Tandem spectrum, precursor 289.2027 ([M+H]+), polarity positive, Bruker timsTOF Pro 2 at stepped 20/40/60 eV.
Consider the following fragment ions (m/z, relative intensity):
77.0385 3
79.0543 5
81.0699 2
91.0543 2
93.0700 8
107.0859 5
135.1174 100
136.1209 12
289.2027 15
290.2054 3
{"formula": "C16H24N4O", "rdbe": "7", "groups": "amide", "smiles": "CN(Cc1ncnn1C)C(=O)C12CC3CC(CC(C3)C1)C2"}
